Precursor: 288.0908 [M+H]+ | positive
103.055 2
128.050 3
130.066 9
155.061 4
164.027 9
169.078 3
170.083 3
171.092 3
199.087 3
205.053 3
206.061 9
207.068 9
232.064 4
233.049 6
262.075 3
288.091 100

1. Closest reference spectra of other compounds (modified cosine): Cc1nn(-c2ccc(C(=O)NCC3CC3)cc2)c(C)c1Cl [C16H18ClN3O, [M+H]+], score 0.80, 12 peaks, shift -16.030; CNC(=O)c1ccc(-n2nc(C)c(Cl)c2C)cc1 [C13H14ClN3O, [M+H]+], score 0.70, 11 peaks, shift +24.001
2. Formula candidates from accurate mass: C15H14ClN3O (+3.4 ppm), C9H16ClF2N3O3 (-4.5 ppm), C10H14ClF4N3 (+8.0 ppm), C12H18ClN3OS (-8.3 ppm), C8H11ClFN9 (+8.8 ppm); 34 CHNOPSFCl formulas within 10 ppm
3. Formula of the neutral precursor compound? C15H14ClN3O
4. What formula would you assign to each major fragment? 233.049 C12H10ClN2O+; 232.064 C12H11ClN3+; 207.068 C11H12ClN2+; 171.092 C11H11N2+; 130.066 C9H8N+
5. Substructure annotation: amide, benzene ring, pyrazole, aryl chloride, alkyne
6. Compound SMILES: C#CCNC(=O)c1ccc(-n2nc(C)c(Cl)c2C)cc1
7. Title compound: 4-(4-chloro-3,5-dimethyl-1H-pyrazol-1-yl)-N-(prop-2-yn-1-yl)benzamide
8. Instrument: Bruker timsTOF Pro 2
9. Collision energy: 20/40/60 eV combined
